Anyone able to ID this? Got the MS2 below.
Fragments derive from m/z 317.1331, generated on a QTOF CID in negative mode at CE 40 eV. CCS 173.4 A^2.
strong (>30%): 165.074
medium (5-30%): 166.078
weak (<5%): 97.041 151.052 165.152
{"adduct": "[M-H]-", "neutral_mass": "318.1402", "precursor_ion": "C17H21N2O2S-", "fragments": "165.074 C10H13S-", "formula": "C17H22N2O2S", "rdbe": "8", "groups": "amide; thioether; benzene ring", "smiles": "Cc1cc(NC(=O)C(C)Sc2c(C)c(C)cc(C)c2C)on1"}
